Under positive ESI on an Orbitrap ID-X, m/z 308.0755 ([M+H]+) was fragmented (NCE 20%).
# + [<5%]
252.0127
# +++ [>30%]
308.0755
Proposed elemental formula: C14H18BrN3. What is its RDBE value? 7. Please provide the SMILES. CCCCN(CC)c1ncnc2ccc(Br)cc12.
